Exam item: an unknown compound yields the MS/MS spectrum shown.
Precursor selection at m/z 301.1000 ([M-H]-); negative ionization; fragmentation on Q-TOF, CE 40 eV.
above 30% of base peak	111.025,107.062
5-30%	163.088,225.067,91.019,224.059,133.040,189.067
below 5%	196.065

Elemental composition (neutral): C16H15FN2O3. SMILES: CCC(=O)Nc1cccc(NC(=O)c2ccc(O)cc2F)c1.
